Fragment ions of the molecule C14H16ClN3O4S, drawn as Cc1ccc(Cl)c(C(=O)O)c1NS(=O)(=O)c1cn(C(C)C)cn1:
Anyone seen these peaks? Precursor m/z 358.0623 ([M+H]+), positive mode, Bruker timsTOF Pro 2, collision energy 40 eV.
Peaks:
Dominant, 30-100%: 234.0433	198.0667
Intermediate, 5-30%: 168.0214 [C8H7ClNO+]	207.0329	139.0188	179.0376	167.0132	173.0385	130.9918 [C3H3N2O2S+]	157.0435 [C6H9N2OS+]	114.9969 [C3H3N2OS+]	140.0262 [C7H7ClN+]
CCS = 176.5
